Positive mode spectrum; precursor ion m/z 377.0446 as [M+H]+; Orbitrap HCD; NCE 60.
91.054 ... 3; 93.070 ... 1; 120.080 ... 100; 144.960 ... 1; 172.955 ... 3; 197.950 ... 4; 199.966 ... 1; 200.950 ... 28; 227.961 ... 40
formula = C18H14Cl2N2O3
fragments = 227.961 C9H4Cl2NO2+; 200.950 C8H3Cl2O2+; 197.950 C8H2Cl2NO+; 120.080 C8H10N+
smiles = N1(CN(C(C)=O)c2ccccc2C)C(=O)c2cc(Cl)c(Cl)cc2C1=O
name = N-[(5,6-dichloro-1,3-dioxo-1,3-dihydro-2H-isoindol-2-yl)methyl]-N-(2-methylphenyl)acetamide
